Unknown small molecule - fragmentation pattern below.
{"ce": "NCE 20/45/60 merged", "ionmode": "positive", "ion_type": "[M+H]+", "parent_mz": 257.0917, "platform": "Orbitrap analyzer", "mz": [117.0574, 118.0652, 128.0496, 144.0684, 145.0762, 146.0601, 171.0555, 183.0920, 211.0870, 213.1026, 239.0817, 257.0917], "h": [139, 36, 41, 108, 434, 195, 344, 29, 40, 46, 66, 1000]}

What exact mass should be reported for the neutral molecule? 256.0848
What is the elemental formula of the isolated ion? C14H13N2O3+
For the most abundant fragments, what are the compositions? 239.0817 C14H11N2O2+; 213.1026 C13H13N2O+; 211.0870 C13H11N2O+; 171.0555 C10H7N2O+; 145.0762 C9H9N2+; 144.0684 C9H8N2+; 128.0496 C9H6N+
What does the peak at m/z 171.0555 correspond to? C10H7N2O+
Identify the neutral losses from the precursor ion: H2O (water) to 239.0817; CO2 (carbon dioxide) to 213.1026; CH2O2 (formic acid (or H2O + CO)) to 211.0870
Identify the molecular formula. C14H12N2O3
Double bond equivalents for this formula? 10
What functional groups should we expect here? carboxylic acid, amide, benzene ring, pyridine
SMILES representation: O=C(O)C1CC1C(=O)Nc1ccc2ncccc2c1
